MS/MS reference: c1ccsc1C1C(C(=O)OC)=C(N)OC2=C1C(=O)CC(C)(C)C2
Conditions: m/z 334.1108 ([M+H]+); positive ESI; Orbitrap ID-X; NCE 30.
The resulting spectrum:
mass        intensity % Ion
83.049      3           C5H7O+
100.039     10          C4H6NO2+
141.091     4           C8H13O2+
179.016     9           C9H7O2S+
218.081     14          C12H12NO3+
235.079     100         C13H15O2S+
250.107     23          C13H16NO4+
302.085     9           C16H16NO3S+
334.110     8           C17H20NO4S+
